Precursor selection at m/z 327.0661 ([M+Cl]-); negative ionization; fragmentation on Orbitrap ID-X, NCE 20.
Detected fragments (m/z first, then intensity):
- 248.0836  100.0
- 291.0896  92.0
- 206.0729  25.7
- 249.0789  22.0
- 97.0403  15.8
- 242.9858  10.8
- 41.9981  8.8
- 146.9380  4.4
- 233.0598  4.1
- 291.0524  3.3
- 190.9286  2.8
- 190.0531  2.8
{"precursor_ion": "C13H13ClFN4O3-", "fragments": "291.0896 C13H12FN4O3-; 249.0789 C11H10FN4O2-; 248.0836 C12H11FN3O2-; 97.0403 C4H5N2O-; 41.9981 CNO-", "formula": "C13H13FN4O3", "rdbe": "9", "name": "2-fluoro-5-({[(5-methyl-1,2-oxazol-3-yl)carbamoyl]methyl}amino)benzamide", "smiles": "Cc1cc(NC(=O)CNc2ccc(F)c(C(N)=O)c2)no1"}
